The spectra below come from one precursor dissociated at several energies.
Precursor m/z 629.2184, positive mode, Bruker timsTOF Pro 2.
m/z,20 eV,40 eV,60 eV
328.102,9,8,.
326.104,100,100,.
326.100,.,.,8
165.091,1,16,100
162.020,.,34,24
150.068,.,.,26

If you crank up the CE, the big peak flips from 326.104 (C13H21NNaO5S+) to 165.091 (C10H13O2+).
{"adduct": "[2M+Na]+", "fragments": "326.104 C13H21NNaO5S+; 165.091 C10H13O2+; 162.020 C3H9NNaO3S+; 150.068 C9H10O2+", "formula": "C13H21NO5S", "smiles": "COCCS(=O)(=O)NC(C)c1cc(OC)ccc1OC", "name": "N-[1-(2,5-dimethoxyphenyl)ethyl]-2-methoxyethane-1-sulfonamide"}
